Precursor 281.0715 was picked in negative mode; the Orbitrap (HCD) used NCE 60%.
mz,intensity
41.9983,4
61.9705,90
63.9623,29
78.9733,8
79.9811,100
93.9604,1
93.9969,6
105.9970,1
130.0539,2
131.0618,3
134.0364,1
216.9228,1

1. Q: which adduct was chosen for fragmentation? [M-H]-
2. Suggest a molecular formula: C11H14N4O3S
3. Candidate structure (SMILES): C(CS(N)(=O)=O)NC(=O)c1ccc2cncn2c1C
